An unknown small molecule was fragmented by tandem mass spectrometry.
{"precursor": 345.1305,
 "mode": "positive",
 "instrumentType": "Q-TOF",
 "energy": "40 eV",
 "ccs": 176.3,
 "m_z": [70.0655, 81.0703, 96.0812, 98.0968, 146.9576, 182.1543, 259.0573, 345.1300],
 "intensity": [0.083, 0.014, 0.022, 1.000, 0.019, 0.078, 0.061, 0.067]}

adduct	[M+H]+
formula	C15H24N2O3S2
smiles	O=S(=O)(NC1CCN(CC2CCCOC2)CC1)c1cccs1
name	N-{1-[(oxan-3-yl)methyl]piperidin-4-yl}thiophene-2-sulfonamide
